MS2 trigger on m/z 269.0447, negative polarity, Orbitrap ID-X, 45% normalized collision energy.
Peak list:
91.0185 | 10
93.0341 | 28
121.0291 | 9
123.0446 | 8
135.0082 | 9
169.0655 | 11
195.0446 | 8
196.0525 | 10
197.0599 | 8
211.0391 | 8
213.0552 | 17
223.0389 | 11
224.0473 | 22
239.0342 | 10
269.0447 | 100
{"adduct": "[M-H]-", "neutral_mass": "270.0528", "candidate_formulas": "C9H11N4O4P (+0.7 ppm), C8H13ClF2N4S (+0.8 ppm), C13H12F2O2S (-2.3 ppm), C15H10O5 (-3.1 ppm), C9H15ClO7 (+5.0 ppm); 19 CHNOPSFCl formulas within 5 ppm", "formula": "C15H10O5", "fragments": "224.0473 C14H8O3-; 223.0389 C14H7O3-; 93.0341 C6H5O-; 91.0185 C6H3O-", "rdbe": "11", "np_class": "Shikimates and Phenylpropanoids > Flavonoids > Flavonols", "name": "3,7,4'-Trihydroxyflavone", "smiles": "O=c1c(O)c(-c2ccc(O)cc2)oc2cc(O)ccc12"}
